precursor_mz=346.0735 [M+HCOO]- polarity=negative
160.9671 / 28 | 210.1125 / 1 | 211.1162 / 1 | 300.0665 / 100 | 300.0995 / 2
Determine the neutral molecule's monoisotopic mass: 301.0749
Anyone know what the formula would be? C13H17Cl2N3O
Determine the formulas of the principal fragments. 300.0665 C13H16Cl2N3O-
Functional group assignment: urea, pyridine, aryl chloride
Report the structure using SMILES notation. O=C(Nc1cc(Cl)nc(Cl)c1)NC1CCCCCC1
MS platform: Orbitrap ID-X
Which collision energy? NCE 20%
